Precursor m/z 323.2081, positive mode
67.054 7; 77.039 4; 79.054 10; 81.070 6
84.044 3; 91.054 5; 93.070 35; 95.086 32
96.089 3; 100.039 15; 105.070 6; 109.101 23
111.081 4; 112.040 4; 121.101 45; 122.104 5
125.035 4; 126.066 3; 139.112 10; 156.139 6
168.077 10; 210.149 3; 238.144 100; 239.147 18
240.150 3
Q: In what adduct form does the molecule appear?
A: [M+H]+
Q: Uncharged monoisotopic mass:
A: 322.2005
Q: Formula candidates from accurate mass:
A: C16H26N4O3 (+1.0 ppm), C15H31ClN2O3 (-4.6 ppm), C9H23FN10O2 (+5.8 ppm), C14H25F3N4O (+8.6 ppm); 18 CHNOPSFCl formulas within 10 ppm
Q: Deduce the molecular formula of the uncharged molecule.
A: C16H26N4O3
Q: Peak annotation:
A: 121.101 C9H13+, 95.086 C7H11+, 93.070 C7H9+
Q: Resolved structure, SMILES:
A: CC1N(C(=O)CCc2nc(N(C)C)no2)CCC12CCOCC2
Q: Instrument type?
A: Bruker timsTOF Pro 2
Q: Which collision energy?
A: 40 eV
Q: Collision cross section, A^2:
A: 180.4
